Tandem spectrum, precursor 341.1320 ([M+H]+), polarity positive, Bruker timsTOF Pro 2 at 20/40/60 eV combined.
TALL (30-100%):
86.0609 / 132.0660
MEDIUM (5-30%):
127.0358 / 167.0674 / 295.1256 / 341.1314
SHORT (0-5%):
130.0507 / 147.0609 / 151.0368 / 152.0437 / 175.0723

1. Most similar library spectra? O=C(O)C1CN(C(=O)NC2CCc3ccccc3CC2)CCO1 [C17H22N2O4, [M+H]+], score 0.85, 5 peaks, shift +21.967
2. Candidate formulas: C10H22FN6O2PS (+0.2 ppm), C17H14F2N6 (-0.2 ppm), C11H22ClFN6OS (-0.3 ppm), C16H18F2N2O4 (+3.7 ppm), C21H21ClO2 (+5.0 ppm); 68 CHNOPSFCl formulas within 10 ppm
3. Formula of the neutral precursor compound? C16H18F2N2O4
4. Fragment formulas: 295.1256 C15H17F2N2O2+, 167.0674 C10H9F2+, 132.0660 C5H10NO3+, 127.0358 C7H5F2+, 86.0609 C4H8NO+
5. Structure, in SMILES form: O=C(O)C1CN(C(=O)NC2CC(c3cc(F)cc(F)c3)C2)CCO1
